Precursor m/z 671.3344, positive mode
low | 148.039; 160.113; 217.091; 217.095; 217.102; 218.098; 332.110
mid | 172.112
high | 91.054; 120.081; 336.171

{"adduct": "[2M+H]+", "formula": "C20H21N3O2", "diagnostic_ions": "91.054 = benzyl/tropylium", "smiles": "NC(=O)c1ccc(C(=O)N2CC3(CCN3Cc3ccccc3)C2)cc1", "name": "4-{1-benzyl-1,6-diazaspiro[3.3]heptane-6-carbonyl}benzamide", "instrument": "Bruker timsTOF Pro 2", "collision_energy": "stepped 20/40/60 eV", "ccs": "253.0"}
